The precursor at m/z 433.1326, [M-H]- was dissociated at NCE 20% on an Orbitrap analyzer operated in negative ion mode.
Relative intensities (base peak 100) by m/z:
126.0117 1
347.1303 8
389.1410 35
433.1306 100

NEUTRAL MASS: 434.1397
FRAGMENTS: 389.1410 C24H22ClN2O-
FORMULA: C25H23ClN2O3
RDBE: 15
CLASS: Quinolines and derivatives / Phenylquinolines
SMILES: O=C(C)N1c2ccc(-c3ccc(C(=O)O)cc3)cc2C(Nc2ccc(Cl)cc2)CC1C
